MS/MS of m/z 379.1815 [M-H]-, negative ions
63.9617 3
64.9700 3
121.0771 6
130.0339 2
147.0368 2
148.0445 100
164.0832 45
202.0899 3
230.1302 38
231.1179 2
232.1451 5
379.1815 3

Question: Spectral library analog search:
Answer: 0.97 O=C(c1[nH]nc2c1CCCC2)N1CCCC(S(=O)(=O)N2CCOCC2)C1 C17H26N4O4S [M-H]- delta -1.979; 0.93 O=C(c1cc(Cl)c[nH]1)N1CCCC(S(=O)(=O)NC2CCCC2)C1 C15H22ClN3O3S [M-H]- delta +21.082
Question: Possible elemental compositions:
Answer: C18H26ClFN6 (-1.0 ppm), C18H28N4O3S (+1.5 ppm), C15H26F6N2O2 (-2.8 ppm), C24H29O2P (-4.6 ppm); 64 CHNOPSFCl formulas within 10 ppm
Question: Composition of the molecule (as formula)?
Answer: C18H28N4O3S
Question: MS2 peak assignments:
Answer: 232.1451 C13H18N3O-; 230.1302 C13H16N3O-; 202.0899 C9H16NO2S-; 164.0832 C8H10N3O-; 148.0445 C5H10NO2S-; 121.0771 C7H9N2-
Question: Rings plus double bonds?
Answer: 7
Question: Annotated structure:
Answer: O=C(c1[nH]nc2c1CCCC2)N1CCCC(S(=O)(=O)NC2CCCC2)C1
Question: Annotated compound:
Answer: N-cyclopentyl-1-(4,5,6,7-tetrahydro-2H-indazole-3-carbonyl)piperidine-3-sulfonamide
Question: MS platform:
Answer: Bruker timsTOF Pro 2
Question: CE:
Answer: 40 eV
Question: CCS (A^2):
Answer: 190.2
